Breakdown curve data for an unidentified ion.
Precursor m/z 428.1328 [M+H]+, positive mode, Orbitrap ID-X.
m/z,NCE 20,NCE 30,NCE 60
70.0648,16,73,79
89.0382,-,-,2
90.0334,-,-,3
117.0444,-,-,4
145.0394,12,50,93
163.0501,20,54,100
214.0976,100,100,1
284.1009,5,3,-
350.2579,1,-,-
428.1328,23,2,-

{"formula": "C21H16F3N5O2", "smiles": "O=C(c1n[nH]c2ccccc12)N1CCCC1c1nc(-c2cccc(C(F)(F)F)c2)no1", "name": "3-(2-{3-[3-(TRIFLUOROMETHYL)PHENYL]-1,2,4-OXADIAZOL-5-YL}PYRROLIDINE-1-CARBONYL)-1H-INDAZOLE"}
